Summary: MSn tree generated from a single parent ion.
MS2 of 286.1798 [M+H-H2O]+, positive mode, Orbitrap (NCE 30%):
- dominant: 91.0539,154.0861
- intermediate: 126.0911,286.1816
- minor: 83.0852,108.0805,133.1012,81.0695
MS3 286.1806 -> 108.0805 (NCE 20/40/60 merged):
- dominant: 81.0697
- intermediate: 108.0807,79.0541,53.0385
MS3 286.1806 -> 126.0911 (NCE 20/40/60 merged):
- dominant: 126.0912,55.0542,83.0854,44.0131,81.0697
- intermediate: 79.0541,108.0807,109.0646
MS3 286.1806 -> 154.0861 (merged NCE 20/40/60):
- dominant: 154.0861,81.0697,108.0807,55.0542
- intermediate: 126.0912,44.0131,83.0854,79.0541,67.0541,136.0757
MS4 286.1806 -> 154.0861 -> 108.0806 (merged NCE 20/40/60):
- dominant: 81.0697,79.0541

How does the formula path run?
C18H24NO2+ -(C11H14O2)-> C7H10N+
C18H24NO2+ -(C11H12O)-> C7H12NO+
C18H24NO2+ -(C10H12)-> C8H12NO2+ -(CH2O2)-> C7H10N+
Formula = C18H25NO3
Smiles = CC(CCc1ccccc1)NC(=O)C1CCCCC1C(=O)O
